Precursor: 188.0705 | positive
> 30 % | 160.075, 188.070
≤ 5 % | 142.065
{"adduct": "[M+H]+", "formula": "C11H9NO2", "fragments": "160.075 C10H10NO+", "name": "4-methylquinoline-2-carboxylic acid", "smiles": "Cc1cc(C(=O)O)nc2ccccc12", "instrument": "Orbitrap ID-X", "collision_energy": "NCE 20"}
